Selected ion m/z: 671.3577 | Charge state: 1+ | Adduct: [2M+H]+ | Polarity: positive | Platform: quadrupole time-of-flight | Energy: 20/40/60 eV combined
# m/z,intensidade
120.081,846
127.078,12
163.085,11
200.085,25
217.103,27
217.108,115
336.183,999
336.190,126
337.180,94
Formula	C19H21N5O
Fragments	336.183 C19H22N5O+; 217.108 C11H13N4O+; 120.081 C8H10N+
Smiles	Cc1cnccc1CCNC(=O)Nc1cnn(-c2ccccc2)c1C
